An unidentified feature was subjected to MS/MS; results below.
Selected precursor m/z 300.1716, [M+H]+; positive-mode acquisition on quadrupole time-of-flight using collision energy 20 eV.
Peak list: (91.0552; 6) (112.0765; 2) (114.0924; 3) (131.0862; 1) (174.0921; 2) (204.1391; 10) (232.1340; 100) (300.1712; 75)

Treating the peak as [M+H]+ leaves a neutral of 300.1716 - 1.0073 = 299.1643 Da.
My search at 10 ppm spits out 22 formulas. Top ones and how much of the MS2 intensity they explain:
C8H23FN7O2P +2.8 ppm, 100%
C17H21N3O2 +3.2 ppm, 100%
C10H18FN9O +8.3 ppm, 100%
Tie-break: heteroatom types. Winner C17H21N3O2 (+3.2 ppm, RDBE 9); runner-up C10H18FN9O needs more element kinds.
Going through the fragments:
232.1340 C14H18NO2+, loss of C3H4N2
204.1391 C13H18NO+, loss of C4H4N2O
91.0552 C7H7+, loss of C10H15N3O2; benzyl/tropylium
Fragmentation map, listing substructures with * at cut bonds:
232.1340 *Cc1ccc(C(=O)N2CC(C)OC(C)C2)cc1
91.0552 *Cc1ccc(*)cc1
This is 4-{4-[(1H-imidazol-1-yl)methyl]benzoyl}-2,6-dimethylmorpholine (C17H21N3O2): CC1CN(C(=O)c2ccc(Cn3ccnc3)cc2)CC(C)O1
